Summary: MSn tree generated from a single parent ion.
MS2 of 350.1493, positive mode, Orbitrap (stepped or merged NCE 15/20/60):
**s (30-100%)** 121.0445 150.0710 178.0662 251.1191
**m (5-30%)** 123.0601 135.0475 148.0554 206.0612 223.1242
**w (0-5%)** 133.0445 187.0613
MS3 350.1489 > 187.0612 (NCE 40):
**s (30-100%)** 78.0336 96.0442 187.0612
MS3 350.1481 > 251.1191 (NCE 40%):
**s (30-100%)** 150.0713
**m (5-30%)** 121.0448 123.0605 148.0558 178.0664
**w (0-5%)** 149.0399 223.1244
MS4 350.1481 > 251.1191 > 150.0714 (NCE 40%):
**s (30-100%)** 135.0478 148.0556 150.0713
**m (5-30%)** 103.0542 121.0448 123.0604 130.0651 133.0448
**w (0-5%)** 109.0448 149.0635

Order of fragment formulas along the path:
C15H20F4N3O2+ -(C2H4F3N)-> C13H16FN2O2+ -(C4H7NO2)-> C9H9FN+
1. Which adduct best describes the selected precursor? [M+H]+
2. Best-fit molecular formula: C15H19F4N3O2
3. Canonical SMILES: CCNC(=O)CNC(=O)C(NCC(F)(F)F)c1ccc(F)cc1C
